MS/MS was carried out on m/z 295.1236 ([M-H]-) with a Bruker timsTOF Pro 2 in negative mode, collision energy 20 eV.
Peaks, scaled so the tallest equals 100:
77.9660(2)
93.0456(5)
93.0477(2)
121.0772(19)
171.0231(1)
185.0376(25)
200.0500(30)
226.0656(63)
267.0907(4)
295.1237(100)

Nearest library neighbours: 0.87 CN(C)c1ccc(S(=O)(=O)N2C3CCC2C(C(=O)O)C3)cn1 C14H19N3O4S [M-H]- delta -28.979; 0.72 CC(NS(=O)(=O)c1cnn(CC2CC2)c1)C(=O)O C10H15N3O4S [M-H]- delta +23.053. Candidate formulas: C13H20N4O2S (+0.6 ppm), C11H22FN2O4P (+2.5 ppm), C8H15F3N8O (-4.1 ppm), C15H18F2N2O2 (-9.3 ppm); 28 CHNOPSFCl formulas within 10 ppm. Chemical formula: C13H20N4O2S. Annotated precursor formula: C13H19N4O2S-. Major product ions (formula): 267.0907 C11H15N4O2S-; 226.0656 C9H12N3O2S-; 200.0500 C7H10N3O2S-; 185.0376 C7H9N2O2S-; 121.0772 C7H9N2-; 93.0456 C5H5N2-. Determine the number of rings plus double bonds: 6. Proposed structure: NC1CC12CC(NS(=O)(=O)c1cnn(C3CCC3)c1)C2.
